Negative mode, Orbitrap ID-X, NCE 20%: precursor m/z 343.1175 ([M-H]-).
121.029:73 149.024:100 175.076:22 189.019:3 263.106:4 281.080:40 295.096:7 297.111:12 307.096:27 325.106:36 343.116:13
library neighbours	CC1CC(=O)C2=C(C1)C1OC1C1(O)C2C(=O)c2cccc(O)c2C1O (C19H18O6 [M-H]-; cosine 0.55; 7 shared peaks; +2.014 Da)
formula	C19H20O6
name	Elmycin A
smiles	CC1CC(=O)C2=C(C1)CC(O)C1(O)C2C(=O)c2cccc(O)c2C1O
main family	Streptomycetaceae
